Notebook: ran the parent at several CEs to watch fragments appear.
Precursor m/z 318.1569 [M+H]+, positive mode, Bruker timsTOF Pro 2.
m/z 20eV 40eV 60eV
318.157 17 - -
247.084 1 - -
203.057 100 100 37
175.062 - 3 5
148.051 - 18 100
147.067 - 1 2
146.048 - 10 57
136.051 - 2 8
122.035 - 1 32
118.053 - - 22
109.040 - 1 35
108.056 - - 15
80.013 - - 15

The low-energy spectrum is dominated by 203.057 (C9H7N4O2+), the high-energy spectrum by 148.051 (C7H6N3O+).
{"fragments": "203.057 C9H7N4O2+; 148.051 C7H6N3O+; 122.035 C5H4N3O+; 109.040 C5H5N2O+; 108.056 C5H6N3+; 80.013 C4H2NO+", "formula": "C15H19N5O3", "smiles": "CCC1CN(C(=O)c2cnn(-c3ccc(=O)[nH]n3)c2C)CCO1", "name": "6-[4-(2-ethylmorpholine-4-carbonyl)-5-methyl-1H-pyrazol-1-yl]-2,3-dihydropyridazin-3-one"}
